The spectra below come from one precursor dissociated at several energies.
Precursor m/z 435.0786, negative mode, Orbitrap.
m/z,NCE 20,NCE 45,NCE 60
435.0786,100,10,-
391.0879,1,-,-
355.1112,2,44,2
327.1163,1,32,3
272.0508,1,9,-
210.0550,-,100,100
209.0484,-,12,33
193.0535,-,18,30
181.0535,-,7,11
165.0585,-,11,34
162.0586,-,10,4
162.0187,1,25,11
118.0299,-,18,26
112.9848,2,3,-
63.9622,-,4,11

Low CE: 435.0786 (C20H20ClN2O5S-) most intense. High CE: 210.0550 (C13H8NO2-) most intense.
Adduct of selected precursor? [M-H]-
Main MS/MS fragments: 355.1112 C19H19N2O3S-, 210.0550 C13H8NO2-, 162.0586 C6H12NO2S-, 162.0187 C8H4NO3-, 118.0299 C7H4NO-, 63.9622 O2S-
What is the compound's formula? C20H21ClN2O5S
Please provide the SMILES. c1(C(=O)O)ccccc1NC(=O)c1cc(S(=O)(=O)N2CCCCCC2)ccc1Cl
